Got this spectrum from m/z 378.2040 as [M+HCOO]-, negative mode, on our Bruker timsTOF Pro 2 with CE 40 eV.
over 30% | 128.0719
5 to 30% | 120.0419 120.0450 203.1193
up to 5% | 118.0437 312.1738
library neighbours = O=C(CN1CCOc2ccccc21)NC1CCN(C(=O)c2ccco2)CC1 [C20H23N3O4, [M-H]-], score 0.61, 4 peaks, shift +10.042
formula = C18H27N3O3
smiles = CC(C)C(CO)NC(=O)NC1CCN(C(=O)c2ccccc2)CC1
